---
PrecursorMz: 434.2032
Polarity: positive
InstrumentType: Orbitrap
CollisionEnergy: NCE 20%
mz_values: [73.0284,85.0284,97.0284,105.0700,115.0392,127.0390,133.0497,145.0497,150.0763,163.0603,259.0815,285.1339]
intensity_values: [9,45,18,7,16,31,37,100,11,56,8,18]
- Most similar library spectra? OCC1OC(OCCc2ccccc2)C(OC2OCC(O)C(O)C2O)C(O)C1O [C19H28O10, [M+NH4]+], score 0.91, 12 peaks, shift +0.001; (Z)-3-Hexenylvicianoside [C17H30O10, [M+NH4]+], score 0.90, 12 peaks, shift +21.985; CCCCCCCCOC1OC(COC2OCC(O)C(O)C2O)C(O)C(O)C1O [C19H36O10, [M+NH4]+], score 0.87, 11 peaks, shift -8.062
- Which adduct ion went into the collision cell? [M+NH4]+
- What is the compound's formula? C19H28O10
- Write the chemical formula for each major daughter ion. 285.1339 C14H21O6+; 163.0603 C6H11O5+; 145.0497 C6H9O4+; 133.0497 C5H9O4+; 127.0390 C6H7O3+; 115.0392 C5H7O3+; 97.0284 C5H5O2+; 85.0284 C4H5O2+
- From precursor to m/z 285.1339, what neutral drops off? C5H11NO4
- Class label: Organic oxygen compounds > Organooxygen compounds > Carbohydrates and carbohydrate conjugates
- Which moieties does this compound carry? alcohol, glycoside, benzene ring
- Structural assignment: OC1COC(OCC2OC(OCCc3ccccc3)C(O)C(O)C2O)C(O)C1O
- Which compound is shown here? 2-Phenylethyl beta-primeveroside
